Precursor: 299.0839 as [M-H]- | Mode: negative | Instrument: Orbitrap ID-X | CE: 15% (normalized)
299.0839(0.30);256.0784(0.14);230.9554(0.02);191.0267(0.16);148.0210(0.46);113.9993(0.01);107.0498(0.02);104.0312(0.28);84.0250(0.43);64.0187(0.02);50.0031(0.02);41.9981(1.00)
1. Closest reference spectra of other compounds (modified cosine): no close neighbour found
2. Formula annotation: C13H14F2N2O4
3. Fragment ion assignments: 104.0312 C4H4F2N-, 84.0250 C4H3FN-, 41.9981 CNO-
4. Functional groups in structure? amide, alcohol, carbamate, benzene ring
5. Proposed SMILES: NC(=O)C(F)(F)C1(O)CN(C(=O)OCc2ccccc2)C1
